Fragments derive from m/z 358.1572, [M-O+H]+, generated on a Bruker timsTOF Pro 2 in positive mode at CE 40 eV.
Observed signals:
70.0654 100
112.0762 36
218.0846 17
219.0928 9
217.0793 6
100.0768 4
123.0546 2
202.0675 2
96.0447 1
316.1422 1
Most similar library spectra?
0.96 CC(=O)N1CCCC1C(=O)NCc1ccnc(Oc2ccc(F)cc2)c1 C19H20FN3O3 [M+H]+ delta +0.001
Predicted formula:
C19H23N3O3S
Annotate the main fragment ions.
112.0762 C6H10NO+, 100.0768 C5H10NO+, 70.0654 C4H8N+
Which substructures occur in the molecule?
amide, methoxy, pyridine, piperidine, thiophene
Molecule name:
1-(3-methoxy-5-methylthiophene-2-carbonyl)-N-(5-methylpyridin-2-yl)piperidine-3-carboxamide
Suggested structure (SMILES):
COc1cc(C)sc1C(=O)N1CCCC(C(=O)Nc2ccc(C)cn2)C1
